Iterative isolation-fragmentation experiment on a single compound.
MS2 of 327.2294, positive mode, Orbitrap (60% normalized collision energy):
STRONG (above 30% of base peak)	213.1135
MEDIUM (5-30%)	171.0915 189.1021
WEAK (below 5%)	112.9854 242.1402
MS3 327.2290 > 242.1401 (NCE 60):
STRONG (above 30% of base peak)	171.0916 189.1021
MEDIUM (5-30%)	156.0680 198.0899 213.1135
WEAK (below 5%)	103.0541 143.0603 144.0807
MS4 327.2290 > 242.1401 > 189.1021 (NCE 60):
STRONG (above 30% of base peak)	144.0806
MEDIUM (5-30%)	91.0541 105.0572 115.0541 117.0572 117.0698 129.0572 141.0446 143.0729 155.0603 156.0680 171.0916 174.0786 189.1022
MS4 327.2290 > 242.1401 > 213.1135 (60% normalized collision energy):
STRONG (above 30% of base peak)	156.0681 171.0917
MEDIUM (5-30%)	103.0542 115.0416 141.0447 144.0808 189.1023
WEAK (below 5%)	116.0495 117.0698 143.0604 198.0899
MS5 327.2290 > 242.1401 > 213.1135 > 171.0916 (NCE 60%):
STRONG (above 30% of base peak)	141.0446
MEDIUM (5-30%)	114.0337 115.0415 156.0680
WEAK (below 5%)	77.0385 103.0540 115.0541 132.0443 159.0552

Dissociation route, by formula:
C18H27N6+ -(C5H11N)-> C13H16N5+ -(CH3N)-> C12H13N4+ -(CH2N2)-> C11H11N2+
What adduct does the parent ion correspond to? [M+H]+
Determine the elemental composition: C18H26N6
Inferred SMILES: c12ccc(CC)cc1c(C)nc(NC1=NCN(CCCC)CN1)n2
